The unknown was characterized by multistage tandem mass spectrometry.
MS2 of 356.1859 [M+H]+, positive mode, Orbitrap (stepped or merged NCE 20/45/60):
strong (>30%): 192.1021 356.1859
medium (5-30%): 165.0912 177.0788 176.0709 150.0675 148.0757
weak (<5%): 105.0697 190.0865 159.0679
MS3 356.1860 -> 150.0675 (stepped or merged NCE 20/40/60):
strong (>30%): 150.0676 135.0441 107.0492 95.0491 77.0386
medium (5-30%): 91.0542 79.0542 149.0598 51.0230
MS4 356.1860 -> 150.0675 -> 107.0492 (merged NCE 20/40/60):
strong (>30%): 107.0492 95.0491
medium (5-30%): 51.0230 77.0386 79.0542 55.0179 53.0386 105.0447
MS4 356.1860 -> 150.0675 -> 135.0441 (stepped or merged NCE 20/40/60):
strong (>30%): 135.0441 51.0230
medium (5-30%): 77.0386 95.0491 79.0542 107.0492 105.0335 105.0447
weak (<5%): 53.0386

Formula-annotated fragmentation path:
C21H26NO4+ -(C12H16NO2)-> C9H10O2+ -(C2H3O)-> C7H7O+
C21H26NO4+ -(C12H16NO2)-> C9H10O2+ -(CH3)-> C8H7O2+
Identify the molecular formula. C21H25NO4
SMILES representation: COc1cc2c(cc1OC)C1Cc3ccc(OC)c(OC)c3CN1CC2
Structure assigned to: Rotundine
